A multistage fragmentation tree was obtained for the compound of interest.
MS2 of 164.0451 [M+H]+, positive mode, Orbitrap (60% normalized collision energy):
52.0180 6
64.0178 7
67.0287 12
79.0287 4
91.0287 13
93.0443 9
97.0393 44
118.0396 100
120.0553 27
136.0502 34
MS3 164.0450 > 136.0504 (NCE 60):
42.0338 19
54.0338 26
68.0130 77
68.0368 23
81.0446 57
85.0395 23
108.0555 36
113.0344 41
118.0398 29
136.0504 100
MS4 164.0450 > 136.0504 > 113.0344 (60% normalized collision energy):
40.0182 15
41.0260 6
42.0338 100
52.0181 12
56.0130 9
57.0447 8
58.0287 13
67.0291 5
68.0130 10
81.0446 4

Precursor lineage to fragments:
C7H6N3O2+ -(CO)-> C6H6N3O+
FORMULA	C7H5N3O2
NAME	IMIDAZO[1,2-A]PYRIMIDINE-6-CARBOXYLIC ACID
SMILES	O=C(O)c1cnc2nccn2c1
